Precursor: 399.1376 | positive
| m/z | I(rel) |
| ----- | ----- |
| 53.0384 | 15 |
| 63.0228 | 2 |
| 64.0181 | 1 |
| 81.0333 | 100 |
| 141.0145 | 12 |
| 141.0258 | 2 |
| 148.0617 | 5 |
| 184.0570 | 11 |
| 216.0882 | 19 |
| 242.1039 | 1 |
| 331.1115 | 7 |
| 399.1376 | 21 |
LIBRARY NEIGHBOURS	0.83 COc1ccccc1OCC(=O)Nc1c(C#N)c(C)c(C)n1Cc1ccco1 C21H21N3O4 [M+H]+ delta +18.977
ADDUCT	[M+H]+
CANDIDATE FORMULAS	C19H16F2N6O2 (+0.1 ppm), C14H19F5N6S (-2.2 ppm), C16H23ClN6O2S (+2.9 ppm), C13H27Cl2F3N4S (+4.4 ppm); 81 CHNOPSFCl formulas within 5 ppm
FORMULA	C19H16F2N6O2
FRAGMENTS	216.0882 C10H10N5O+, 184.0570 C9H8F2NO+, 141.0145 C7H3F2O+, 81.0333 C5H5O+, 53.0384 C4H5+
RDBE	14
SMILES	O=C(NCCn1ncc2c(NCc3ccco3)ncnc21)c1ccc(F)cc1F
INSTRUMENT	Orbitrap ID-X, MSn scans merged into one pseudo-MS2
COLLISION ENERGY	NCE 20/30/40/60 merged
